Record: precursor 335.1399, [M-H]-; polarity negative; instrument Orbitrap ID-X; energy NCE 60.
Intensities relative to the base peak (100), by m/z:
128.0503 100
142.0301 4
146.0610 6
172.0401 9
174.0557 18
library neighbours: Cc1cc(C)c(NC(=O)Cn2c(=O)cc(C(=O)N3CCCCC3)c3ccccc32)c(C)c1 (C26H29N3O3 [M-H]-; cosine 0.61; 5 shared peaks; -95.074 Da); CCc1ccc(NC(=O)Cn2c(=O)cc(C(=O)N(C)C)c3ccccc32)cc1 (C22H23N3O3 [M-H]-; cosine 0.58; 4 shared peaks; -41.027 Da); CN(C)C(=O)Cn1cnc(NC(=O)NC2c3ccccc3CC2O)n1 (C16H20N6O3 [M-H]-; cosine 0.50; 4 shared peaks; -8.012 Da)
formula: C20H20N2O3
precursor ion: C20H19N2O3-
fragments: 174.0557 C10H8NO2-; 172.0401 C10H6NO2-; 128.0503 C9H6N-
smiles: COC(=O)c1cn(CC(=O)Nc2cccc(C)c2C)c2ccccc12
